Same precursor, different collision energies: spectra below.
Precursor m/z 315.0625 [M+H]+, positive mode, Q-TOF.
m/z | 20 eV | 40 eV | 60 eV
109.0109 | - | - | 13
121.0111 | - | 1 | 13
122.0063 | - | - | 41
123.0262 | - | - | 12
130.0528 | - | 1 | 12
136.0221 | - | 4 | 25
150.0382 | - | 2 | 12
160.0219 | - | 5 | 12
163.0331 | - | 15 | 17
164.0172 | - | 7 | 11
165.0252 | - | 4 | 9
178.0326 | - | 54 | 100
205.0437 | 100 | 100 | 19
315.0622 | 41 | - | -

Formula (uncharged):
C16H14N2OS2
Connectivity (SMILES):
O=c1[nH]c(CSc2ccccc2)nc2sc3c(c12)CCC3
